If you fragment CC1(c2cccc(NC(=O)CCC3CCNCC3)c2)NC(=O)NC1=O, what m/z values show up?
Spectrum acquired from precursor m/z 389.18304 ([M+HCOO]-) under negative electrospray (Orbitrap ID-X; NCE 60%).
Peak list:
> 30 %: m/z 161.07132 [C9H9N2O-], 92.05003 [C6H6N-], 41.99806 [CNO-], 231.14952 [C14H19N2O-], 138.09184 [C8H12NO-], 257.16522 [C16H21N2O-]
5–30 %: m/z 272.17615 [C16H22N3O-], 133.07654 [C8H9N2-], 300.17114 [C17H22N3O2-], 118.06574 [C8H8N-], 159.05565 [C9H7N2O-], 156.10217, 146.04790 [C8H6N2O-]
≤ 5 %: m/z 44.99772, 120.04499 [C7H6NO-], 144.04489 [C9H6NO-], 256.14499 [C15H18N3O-], 160.06357 [C9H8N2O-]
